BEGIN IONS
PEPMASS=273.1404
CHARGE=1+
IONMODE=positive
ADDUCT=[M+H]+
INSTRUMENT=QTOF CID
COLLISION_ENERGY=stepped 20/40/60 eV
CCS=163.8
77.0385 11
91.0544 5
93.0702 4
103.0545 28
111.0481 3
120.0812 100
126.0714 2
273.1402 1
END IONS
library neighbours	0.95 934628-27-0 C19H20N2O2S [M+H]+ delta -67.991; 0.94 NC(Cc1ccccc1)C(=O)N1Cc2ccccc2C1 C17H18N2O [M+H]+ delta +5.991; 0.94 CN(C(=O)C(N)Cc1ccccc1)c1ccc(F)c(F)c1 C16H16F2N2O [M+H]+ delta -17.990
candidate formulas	C13H18F2N2O2 (-1.9 ppm), C16H17FN2O (+2.3 ppm), C8H16N8O3 (-5.2 ppm), C12H23ClF2O2 (-8.6 ppm); 18 CHNOPSFCl formulas within 10 ppm
formula	C16H17FN2O
smiles	CN(C(=O)C(N)Cc1ccccc1)c1ccc(F)cc1
